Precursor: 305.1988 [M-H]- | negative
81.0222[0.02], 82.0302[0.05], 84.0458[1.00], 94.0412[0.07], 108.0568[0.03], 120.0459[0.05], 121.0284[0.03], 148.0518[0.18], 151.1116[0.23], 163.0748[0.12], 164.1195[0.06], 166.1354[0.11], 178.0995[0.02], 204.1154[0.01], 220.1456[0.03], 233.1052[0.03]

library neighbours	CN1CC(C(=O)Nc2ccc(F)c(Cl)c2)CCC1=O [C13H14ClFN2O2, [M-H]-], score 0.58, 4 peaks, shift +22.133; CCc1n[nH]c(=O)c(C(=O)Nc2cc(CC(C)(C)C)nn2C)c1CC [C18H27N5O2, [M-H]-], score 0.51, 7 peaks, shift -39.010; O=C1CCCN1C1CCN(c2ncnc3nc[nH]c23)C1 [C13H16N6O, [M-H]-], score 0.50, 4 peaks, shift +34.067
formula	C16H26N4O2
smiles	Cn1nc(CC(C)(C)C)cc1NC(=O)CCN1CCCC1=O
instrument	Bruker timsTOF Pro 2
collision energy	60 eV
ccs	184.5
